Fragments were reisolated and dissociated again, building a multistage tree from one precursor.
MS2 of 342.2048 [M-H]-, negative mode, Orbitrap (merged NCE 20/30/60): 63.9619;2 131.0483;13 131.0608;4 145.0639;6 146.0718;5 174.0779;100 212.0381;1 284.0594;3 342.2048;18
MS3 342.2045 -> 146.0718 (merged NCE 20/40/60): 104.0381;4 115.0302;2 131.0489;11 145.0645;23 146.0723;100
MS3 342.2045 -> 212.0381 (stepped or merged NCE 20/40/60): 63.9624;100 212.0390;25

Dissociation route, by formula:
C17H24N7O- -(C9H16N4O)-> C8H8N3-
FORMULA: C17H25N7O
SMILES: C1(C)CCN(CCNC(=O)Nc2cccc(-n3nnnc3C)c2)CC1
